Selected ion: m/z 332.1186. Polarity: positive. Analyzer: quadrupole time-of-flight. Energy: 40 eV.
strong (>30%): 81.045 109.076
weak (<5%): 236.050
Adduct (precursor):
[M+H]+
What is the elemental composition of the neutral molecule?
C15H17N5O2S
Precursor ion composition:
C15H18N5O2S+
Can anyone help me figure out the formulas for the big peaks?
109.076 C6H9N2+, 81.045 C4H5N2+
What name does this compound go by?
N-[(1-ethyl-1H-pyrazol-5-yl)methyl]-6-methanesulfonylquinazolin-4-amine
Assigned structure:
CCn1nccc1CNc1ncnc2ccc(S(C)(=O)=O)cc12
